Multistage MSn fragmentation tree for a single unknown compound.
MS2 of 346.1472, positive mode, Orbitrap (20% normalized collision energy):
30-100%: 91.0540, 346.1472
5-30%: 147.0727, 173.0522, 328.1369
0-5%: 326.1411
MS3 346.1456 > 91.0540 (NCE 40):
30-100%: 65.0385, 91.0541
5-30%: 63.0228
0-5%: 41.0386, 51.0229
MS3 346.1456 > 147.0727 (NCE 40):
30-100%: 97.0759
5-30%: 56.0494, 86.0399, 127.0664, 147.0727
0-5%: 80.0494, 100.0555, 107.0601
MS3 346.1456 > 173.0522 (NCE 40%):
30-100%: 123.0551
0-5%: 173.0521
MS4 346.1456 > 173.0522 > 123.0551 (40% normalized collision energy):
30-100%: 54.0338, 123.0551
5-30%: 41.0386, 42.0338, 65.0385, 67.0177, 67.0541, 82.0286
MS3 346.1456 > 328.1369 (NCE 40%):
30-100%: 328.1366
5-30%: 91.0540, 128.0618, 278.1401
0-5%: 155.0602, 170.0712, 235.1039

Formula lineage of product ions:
C17H18F2N5O+ -(C10H11F2N5O)-> C7H7+
C17H18F2N5O+ -(C11H9N3O)-> C6H9F2N2+
C17H18F2N5O+ -(C10H11N3)-> C7H7F2N2O+ -(CF2)-> C6H7N2O+
C17H18F2N5O+ -(H2O)-> C17H16F2N5+
{"adduct": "[M+H]+", "formula": "C17H17F2N5O", "smiles": "Cc1nn(C(F)F)c(C)c1C(=O)Nc1ccn(Cc2ccccc2)n1"}
